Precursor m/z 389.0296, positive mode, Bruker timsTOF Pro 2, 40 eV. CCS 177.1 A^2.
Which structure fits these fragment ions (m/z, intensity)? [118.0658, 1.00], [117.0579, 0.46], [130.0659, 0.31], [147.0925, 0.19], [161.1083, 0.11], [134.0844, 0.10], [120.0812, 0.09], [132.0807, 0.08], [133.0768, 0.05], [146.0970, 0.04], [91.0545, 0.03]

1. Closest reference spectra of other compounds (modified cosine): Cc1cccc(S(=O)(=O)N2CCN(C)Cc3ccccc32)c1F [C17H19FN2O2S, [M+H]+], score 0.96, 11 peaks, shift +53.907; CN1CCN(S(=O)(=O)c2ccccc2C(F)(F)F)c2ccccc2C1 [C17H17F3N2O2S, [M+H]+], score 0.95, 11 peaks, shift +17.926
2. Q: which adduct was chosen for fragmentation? [M+H]+
3. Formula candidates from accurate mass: C11H18Cl2F3O5P (+0.6 ppm), C12H2F2N10O4 (-1.4 ppm), C16H15Cl2FN2O2S (+2.0 ppm), C11H14FO12P (+4.2 ppm); 234 CHNOPSFCl formulas within 10 ppm
4. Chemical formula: C16H15Cl2FN2O2S
5. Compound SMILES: CN1CCN(S(=O)(=O)c2ccc(Cl)c(F)c2Cl)c2ccccc2C1
